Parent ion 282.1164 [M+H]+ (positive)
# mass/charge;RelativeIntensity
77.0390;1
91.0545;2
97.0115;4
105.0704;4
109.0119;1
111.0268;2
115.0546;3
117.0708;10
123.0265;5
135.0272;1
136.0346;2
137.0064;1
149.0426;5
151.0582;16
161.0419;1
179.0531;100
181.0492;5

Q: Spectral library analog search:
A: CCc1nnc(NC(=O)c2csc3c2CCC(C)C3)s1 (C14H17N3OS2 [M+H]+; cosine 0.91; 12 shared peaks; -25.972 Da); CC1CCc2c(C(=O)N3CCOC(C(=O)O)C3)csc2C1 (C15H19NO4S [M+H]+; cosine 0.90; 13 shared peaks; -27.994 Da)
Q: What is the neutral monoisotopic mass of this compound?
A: 281.1086
Q: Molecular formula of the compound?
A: C14H19NO3S
Q: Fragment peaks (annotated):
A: 179.0531 C10H11OS+; 151.0582 C9H11S+; 149.0426 C9H9S+; 123.0265 C7H7S+; 97.0115 C5H5S+
Q: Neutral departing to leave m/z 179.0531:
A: C4H9NO2
Q: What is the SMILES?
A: COC(=O)CCNC(=O)c1csc2c1CCC(C)C2
Q: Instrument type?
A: Bruker timsTOF Pro 2
Q: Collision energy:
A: 40 eV
Q: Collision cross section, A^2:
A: 165.1
